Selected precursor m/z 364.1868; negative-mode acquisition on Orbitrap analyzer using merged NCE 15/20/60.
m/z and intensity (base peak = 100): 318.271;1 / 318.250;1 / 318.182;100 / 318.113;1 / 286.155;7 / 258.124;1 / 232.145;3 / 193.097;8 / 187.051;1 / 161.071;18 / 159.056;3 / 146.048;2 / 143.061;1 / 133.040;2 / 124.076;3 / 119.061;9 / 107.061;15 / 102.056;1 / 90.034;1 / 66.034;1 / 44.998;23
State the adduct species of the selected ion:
[M+HCOO]-
Neutral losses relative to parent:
CH2O2 (formic acid from the adduct) to 318.182
Predicted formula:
C17H25N3O3
In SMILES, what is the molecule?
COC(C)C(=O)Nc1cccc(NC(=O)CCC2CCNC2)c1
